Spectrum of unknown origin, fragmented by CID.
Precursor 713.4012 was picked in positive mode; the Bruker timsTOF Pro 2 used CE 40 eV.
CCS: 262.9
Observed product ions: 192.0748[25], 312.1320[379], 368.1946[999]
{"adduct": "[2M+Na]+", "formula": "C19H27N3O3", "smiles": "COc1c(C(=O)NCc2ccc(C)cc2OC(C)(C)C)c(C)nn1C", "name": "N-{[2-(tert-butoxy)-4-methylphenyl]methyl}-5-methoxy-1,3-dimethyl-1H-pyrazole-4-carboxamide"}
